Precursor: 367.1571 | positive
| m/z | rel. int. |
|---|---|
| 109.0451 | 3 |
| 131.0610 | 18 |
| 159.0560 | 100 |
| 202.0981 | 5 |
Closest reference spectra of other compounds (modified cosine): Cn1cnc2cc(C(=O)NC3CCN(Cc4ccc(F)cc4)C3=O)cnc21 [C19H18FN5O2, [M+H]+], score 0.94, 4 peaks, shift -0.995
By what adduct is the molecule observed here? [M+H]+
Monoisotopic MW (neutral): 366.1492
Formula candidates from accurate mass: C22H23ClN2O (-0.2 ppm), C20H19FN4O2 (+1.7 ppm), C19H23FO6 (+5.3 ppm), C13H24F2N6S2 (+7.2 ppm), C14H23F5O5 (+8.9 ppm); 88 CHNOPSFCl formulas within 10 ppm
Assigned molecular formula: C20H19FN4O2
For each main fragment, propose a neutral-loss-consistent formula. 202.0981 C11H12N3O+, 109.0451 C7H6F+
What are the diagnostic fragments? 109.0451 = fluorobenzyl
Detected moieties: amide; lactam; benzene ring; imidazole; aryl fluoride
Can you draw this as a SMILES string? N1(Cc2ccc(F)cc2)CCC(NC(=O)c2ccc3c(c2)ncn3C)C1=O
Instrument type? Bruker timsTOF Pro 2
Energy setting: 40 eV
CCS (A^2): 192.6
